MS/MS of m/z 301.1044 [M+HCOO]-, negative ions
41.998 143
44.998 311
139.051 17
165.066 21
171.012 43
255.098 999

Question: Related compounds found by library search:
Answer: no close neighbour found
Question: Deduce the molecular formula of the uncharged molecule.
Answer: C11H16N2O5
Question: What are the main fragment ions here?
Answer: 255.098 C11H15N2O5-, 41.998 CNO-
Question: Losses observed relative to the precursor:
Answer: CH2O2 (formic acid from the adduct) to 255.098
Question: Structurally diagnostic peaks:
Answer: 41.998 = cyanate
Question: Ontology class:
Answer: Pyrimidine nucleosides / Pyrimidine 2-deoxyribonucleosides
Question: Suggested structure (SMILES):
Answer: CCc1cn(C2CC(O)C(CO)O2)c(=O)[nH]c1=O
Question: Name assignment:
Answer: edoxudine
Question: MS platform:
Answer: Orbitrap ID-X
Question: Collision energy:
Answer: NCE 20%
